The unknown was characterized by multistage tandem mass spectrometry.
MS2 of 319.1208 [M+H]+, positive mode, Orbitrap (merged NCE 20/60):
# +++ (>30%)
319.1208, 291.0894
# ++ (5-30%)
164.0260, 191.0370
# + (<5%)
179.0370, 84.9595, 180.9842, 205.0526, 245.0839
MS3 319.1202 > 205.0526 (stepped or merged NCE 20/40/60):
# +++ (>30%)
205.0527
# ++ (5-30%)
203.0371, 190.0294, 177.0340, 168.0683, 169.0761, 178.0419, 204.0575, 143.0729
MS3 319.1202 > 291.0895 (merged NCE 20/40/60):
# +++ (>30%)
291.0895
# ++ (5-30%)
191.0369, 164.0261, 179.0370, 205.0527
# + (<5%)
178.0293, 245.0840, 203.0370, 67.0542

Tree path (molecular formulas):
C17H20ClN2O2+ -(C6H10O2)-> C11H10ClN2+
C17H20ClN2O2+ -(C2H4)-> C15H16ClN2O2+
Deduce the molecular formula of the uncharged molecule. C17H19ClN2O2. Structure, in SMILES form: CCOC(=O)C1CCN(c2ccnc3cc(Cl)ccc23)CC1.
